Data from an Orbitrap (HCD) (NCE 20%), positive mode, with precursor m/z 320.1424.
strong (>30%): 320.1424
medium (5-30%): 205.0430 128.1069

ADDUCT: [M+H]+
NEUTRAL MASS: 319.1354
FORMULA: C16H21N3O2S
FRAGMENTS: 205.0430 C10H9N2OS+, 128.1069 C7H14NO+
SMILES: CC1OCCN(Cc2nc3sc4c(c3c(=O)[nH]2)CCC4)C1C
